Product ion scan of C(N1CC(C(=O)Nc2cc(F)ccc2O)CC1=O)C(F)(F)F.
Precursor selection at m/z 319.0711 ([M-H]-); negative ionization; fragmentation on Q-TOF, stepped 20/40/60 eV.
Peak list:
intense: 126.0357 [C6H5FNO-] 319.0695 [C13H11F4N2O3-]. moderate: 125.0280 [C6H4FNO-] 136.0194 192.0286 208.0413 [C10H7FNO3-] 299.0655 [C13H10F3N2O3-]. faint: 172.0226.
Ion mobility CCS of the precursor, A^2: 173.6
